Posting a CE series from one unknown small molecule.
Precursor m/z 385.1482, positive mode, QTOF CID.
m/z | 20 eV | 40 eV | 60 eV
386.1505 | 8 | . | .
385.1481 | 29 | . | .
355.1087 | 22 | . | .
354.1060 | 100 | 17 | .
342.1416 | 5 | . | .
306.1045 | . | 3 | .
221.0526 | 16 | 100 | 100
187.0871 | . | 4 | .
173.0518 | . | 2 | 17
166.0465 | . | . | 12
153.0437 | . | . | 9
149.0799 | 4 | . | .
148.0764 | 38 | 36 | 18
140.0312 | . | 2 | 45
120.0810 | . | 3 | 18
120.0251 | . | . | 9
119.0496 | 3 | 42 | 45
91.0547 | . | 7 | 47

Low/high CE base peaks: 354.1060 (C19H14F2N3O2+) / 221.0526 (C11H7F2N2O+).
ADDUCT: [M+H]+
FRAGMENTS: 354.1060 C19H14F2N3O2+; 221.0526 C11H7F2N2O+; 120.0810 C8H10N+; 119.0496 C8H7O+; 91.0547 C7H7+
FORMULA: C20H18F2N4O2
SMILES: CNC(=O)c1cccc(CNC(=O)c2nn(-c3c(F)cccc3F)cc2C)c1
